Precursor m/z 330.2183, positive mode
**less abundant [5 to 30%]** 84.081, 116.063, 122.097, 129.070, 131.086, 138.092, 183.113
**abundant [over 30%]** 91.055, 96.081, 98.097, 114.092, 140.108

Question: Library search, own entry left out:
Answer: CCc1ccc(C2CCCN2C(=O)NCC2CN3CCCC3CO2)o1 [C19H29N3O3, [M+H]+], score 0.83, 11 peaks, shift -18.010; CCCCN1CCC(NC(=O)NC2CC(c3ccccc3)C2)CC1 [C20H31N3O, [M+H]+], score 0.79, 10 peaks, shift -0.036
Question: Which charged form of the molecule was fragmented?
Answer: [M+H]+
Question: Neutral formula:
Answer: C19H27N3O2
Question: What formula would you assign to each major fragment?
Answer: 140.108 C8H14NO+, 114.092 C6H12NO+, 98.097 C6H12N+, 96.081 C6H10N+, 91.055 C7H7+
Question: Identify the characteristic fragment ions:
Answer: 91.055 = benzyl/tropylium
Question: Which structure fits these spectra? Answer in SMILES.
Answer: O=C(NCC1CN2CCCC2CO1)NCC1CC1c1ccccc1
Question: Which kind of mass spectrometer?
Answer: Bruker timsTOF Pro 2
Question: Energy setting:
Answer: 60 eV
Question: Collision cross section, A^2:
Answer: 171.4
